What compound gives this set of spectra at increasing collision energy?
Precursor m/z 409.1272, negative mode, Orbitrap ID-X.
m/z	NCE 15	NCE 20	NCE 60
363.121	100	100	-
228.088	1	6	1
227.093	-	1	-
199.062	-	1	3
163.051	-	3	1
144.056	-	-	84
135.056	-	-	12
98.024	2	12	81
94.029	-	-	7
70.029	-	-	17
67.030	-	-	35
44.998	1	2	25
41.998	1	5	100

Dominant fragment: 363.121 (C18H15N6O3-) at low energy, 41.998 (CNO-) at high energy.
adduct	[M+HCOO]-
fragments	363.121 C18H15N6O3-, 144.056 C8H6N3-, 135.056 C7H7N2O-, 70.029 C3H4NO-, 67.030 C3H3N2-, 41.998 CNO-
formula	C18H16N6O3
smiles	c1ccc(-c2noc(CCC(=O)NCc3ccnc(-n4ccnc4)c3)n2)o1
